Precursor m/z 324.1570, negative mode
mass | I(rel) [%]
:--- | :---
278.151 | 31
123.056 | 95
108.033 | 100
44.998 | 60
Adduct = [M+HCOO]-
Formula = C14H21N3O3
Fragments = 278.151 C14H20N3O3-, 123.056 C6H7N2O-, 108.033 C5H4N2O-
Neutral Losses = CH2O2 (formic acid from the adduct) to 278.151
Smiles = CCC1(NC(=O)Nc2cccnc2OC)CCOCC1
Instrument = Orbitrap ID-X, MSn scans merged into one pseudo-MS2
Collision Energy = stepped or merged NCE 15/20/40/60
